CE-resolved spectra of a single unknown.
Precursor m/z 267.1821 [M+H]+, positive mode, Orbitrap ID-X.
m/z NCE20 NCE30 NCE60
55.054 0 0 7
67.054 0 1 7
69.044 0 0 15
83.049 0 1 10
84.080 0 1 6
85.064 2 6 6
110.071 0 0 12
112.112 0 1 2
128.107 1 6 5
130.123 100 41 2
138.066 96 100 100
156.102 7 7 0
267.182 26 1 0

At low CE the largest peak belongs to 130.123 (C7H16NO+); by high CE, 138.066 (C6H8N3O+) is largest.
FRAGMENTS: 138.066 C6H8N3O+; 130.123 C7H16NO+; 110.071 C5H8N3+; 83.049 C5H7O+; 69.044 C3H5N2+
FORMULA: C13H22N4O2
SMILES: N(CC)(CC1CCCO1)C(=O)Nc1cc(C)nn1C
NAME: 1-(1,3-dimethyl-1H-pyrazol-5-yl)-3-ethyl-3-[(oxolan-2-yl)methyl]urea
